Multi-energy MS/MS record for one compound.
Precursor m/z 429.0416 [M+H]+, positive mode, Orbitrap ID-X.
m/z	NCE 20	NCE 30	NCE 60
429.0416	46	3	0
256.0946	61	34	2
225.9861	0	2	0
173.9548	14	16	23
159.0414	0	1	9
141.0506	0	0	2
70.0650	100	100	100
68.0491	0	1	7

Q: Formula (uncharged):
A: C18H16BrF3N2O2
Q: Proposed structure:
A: O=C(Cc1cccc(C(F)(F)F)c1)N1CCC(Oc2ccc(Br)cn2)C1
Q: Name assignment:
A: 1-{3-[(5-bromopyridin-2-yl)oxy]pyrrolidin-1-yl}-2-[3-(trifluoromethyl)phenyl]ethan-1-one
